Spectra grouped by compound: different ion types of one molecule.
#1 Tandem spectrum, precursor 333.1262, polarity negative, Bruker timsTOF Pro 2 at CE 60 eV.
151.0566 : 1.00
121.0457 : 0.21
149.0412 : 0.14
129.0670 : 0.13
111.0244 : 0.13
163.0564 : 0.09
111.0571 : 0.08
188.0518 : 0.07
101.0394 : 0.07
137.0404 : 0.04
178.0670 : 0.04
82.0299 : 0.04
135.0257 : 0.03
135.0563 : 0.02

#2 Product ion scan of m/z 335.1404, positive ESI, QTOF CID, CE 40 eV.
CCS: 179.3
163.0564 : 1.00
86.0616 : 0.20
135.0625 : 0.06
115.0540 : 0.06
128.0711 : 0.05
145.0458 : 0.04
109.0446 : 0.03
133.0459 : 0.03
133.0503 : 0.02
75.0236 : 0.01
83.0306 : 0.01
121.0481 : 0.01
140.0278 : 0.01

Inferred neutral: 334.1335 from 333.1262 as [M-H]-, 334.1331 from 335.1404 as [M+H]+
formula	C17H19FN2O4
fragments	from the [M-H]- precursor, 151.0566 C9H8FO-, 149.0412 C9H6FO-, 129.0670 C5H9N2O2-, 121.0457 C8H6F-, 111.0244 C9H3-
smiles	CC(=O)N1CC(O)CC1C(=O)NCc1oc2ccc(F)cc2c1C
